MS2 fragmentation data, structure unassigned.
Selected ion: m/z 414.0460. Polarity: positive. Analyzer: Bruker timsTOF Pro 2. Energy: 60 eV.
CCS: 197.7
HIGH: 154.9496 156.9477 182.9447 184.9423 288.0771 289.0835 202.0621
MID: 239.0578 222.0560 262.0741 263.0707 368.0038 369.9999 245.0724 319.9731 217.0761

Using [M+H]+, the arithmetic 414.0460 - 1.0073 gives 413.0387 Da for M.
Allowing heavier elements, C19H16BrN3O3 fits at +3.0 ppm (RDBE 13).
Assign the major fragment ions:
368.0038 C17H11BrN3O2+, loss of ethanol (C2H6O)
288.0771 C17H10N3O2+, loss of C2H7BrO
245.0724 C16H9N2O+, loss of C3H8BrNO2
202.0621 C10H8N3O2+, loss of C9H9BrO
182.9447 C7H4BrO+, loss of C12H13N3O2
154.9496 C6H4Br+, loss of C13H13N3O3
Likely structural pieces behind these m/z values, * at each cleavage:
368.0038 *C(=O)c1ccc(-n2ccnc2)c(NC(=O)c2cccc(Br)c2)c1
288.0771 *C(=O)c1ccc(-n2ccnc2)c(NC(=O)c2cccc(*)c2)c1
202.0621 *Nc1cc(C(=O)O*)ccc1-n1ccnc1
182.9447 *C(=O)c1cccc(Br)c1
Formula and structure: C19H16BrN3O3; CCOC(=O)c1ccc(-n2ccnc2)c(NC(=O)c2cccc(Br)c2)c1
